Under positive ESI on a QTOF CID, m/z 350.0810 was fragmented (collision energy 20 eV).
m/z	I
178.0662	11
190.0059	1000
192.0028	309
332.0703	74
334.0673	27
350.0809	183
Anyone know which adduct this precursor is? [M+H]+. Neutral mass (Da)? 349.0730. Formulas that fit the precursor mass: C15H12F5NO3 (0.0 ppm), C18H12ClN5O (+2.0 ppm), C10H16ClN7O3S (+3.8 ppm), C10H19ClF2N3O4P (-9.3 ppm); 102 CHNOPSFCl formulas within 10 ppm. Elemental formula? C18H12ClN5O. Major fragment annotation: 332.0703 C18H11ClN5+; 190.0059 C10H5ClNO+. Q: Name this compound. 5-chloro-N-[3-(4H-1,2,4-triazol-3-yl)phenyl]quinoline-8-carboxamide. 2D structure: O=C(Nc1cccc(-c2nnc[nH]2)c1)c1ccc(Cl)c2cccnc12.
